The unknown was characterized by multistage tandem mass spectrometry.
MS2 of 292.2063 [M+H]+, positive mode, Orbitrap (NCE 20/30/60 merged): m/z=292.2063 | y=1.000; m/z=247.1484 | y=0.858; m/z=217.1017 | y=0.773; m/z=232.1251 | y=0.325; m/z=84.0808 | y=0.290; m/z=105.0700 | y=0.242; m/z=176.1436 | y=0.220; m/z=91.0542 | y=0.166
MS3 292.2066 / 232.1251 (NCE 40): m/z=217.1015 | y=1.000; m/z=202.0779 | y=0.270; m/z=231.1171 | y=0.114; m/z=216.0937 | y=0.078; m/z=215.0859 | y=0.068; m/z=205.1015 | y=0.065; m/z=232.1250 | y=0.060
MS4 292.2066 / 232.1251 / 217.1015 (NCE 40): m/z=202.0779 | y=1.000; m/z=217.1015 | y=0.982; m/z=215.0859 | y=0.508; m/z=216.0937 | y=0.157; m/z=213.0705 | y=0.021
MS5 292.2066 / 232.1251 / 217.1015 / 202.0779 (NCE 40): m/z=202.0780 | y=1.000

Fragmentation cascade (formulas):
C21H26N+, minus C3H10N gives C18H16+, minus CH3 gives C17H13+, minus CH3 gives C16H10+
1. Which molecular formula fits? C21H25N
2. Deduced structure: c12ccccc1C(=CCCN(C)C)c1ccccc1C2(C)C
3. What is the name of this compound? Melitracen
